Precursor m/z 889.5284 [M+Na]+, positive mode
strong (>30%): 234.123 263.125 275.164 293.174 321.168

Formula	C47H78O14
Precursor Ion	C47H78NaO14+
Class	Lipids and lipid-like molecules > Fatty Acyls > Fatty acids and conjugates
Np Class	Polyketides; Polyethers
Name	Dianemycin
Smiles	COC1CCC(OC2CC(C3(C)CCC4(CC(O)C(C)C(C(C)C=C(C)C(=O)C(C)CC(C)C(=O)O)O4)O3)OC3(OC(C4OC(O)(CO)C(C)CC4C)CC3C)C2C)OC1C
Main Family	Streptomycetaceae
Instrument	Orbitrap ID-X
Collision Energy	NCE 60
